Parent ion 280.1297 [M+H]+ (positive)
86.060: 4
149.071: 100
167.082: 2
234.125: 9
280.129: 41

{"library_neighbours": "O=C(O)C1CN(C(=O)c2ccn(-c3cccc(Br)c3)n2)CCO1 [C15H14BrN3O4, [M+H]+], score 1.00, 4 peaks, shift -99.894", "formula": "C13H17N3O4", "precursor_ion": "C13H18N3O4+", "fragments": "234.125 C12H16N3O2+, 149.071 C8H9N2O+, 86.060 C4H8NO+", "smiles": "O=C(O)C1CN(C(=O)c2n[nH]c3c2CCCC3)CCO1", "instrument": "Bruker timsTOF Pro 2", "collision_energy": "20 eV", "ccs": "162.4"}
